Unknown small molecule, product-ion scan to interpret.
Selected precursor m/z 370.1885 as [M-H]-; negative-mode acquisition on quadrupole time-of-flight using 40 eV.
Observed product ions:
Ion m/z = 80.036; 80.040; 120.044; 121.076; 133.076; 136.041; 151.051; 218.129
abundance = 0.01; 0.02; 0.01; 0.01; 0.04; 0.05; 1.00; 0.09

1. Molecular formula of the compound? C19H25N5O3
2. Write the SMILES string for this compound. CC(C)NC(=O)c1cnn2c1CC(CNc1ccc([N+](=O)[O-])c(C)c1)CC2
3. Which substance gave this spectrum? 5-{[(3-methyl-4-nitrophenyl)amino]methyl}-N-(propan-2-yl)-4H,5H,6H,7H-pyrazolo[1,5-a]pyridine-3-carboxamide
